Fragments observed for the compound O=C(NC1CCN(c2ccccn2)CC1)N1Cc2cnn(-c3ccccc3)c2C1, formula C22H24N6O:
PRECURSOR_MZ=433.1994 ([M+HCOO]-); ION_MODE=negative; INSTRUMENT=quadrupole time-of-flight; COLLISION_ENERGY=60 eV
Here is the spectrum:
**high [30-100%]** 130.066 [C9H8N-] / 157.077 [C10H9N2-]
**mid [5-30%]** 77.039 [C6H5-] / 81.045 [C4H5N2-] / 116.050 [C8H6N-] / 116.129 / 143.061 [C9H7N2-] / 167.069 / 183.075 / 184.088 [C11H10N3-]
CCS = 281.3
